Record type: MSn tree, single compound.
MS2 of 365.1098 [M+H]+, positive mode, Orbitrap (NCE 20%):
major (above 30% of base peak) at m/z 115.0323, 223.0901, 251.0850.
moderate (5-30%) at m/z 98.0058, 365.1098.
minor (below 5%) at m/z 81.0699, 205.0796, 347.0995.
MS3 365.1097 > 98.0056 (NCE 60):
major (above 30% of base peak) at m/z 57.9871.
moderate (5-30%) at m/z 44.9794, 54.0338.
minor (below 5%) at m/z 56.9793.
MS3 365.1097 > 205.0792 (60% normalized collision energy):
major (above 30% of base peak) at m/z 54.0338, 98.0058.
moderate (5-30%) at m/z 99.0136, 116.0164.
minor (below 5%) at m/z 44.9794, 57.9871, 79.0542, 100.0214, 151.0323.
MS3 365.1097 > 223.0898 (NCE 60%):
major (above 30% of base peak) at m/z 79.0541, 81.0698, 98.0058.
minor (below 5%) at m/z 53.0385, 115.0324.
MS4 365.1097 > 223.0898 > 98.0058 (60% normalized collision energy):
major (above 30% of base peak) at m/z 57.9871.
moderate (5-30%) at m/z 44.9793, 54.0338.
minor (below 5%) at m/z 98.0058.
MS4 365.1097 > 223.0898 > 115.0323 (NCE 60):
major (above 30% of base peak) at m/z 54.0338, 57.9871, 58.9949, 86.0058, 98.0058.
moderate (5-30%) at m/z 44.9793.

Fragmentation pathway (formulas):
C16H21N4O2S2+ -(C12H17N3O2S)-> C4H4NS+
C16H21N4O2S2+ -(C5H8N2O2S)-> C11H13N2S+
C16H21N4O2S2+ -(C5H6N2OS)-> C11H15N2OS+ -(C7H11NO)-> C4H4NS+
C16H21N4O2S2+ -(C5H6N2OS)-> C11H15N2OS+ -(C7H8O)-> C4H7N2S+
{"formula": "C16H20N4O2S2", "smiles": "O=C(NCc1nccs1)C1CCC(C(=O)NCc2nccs2)CC1"}
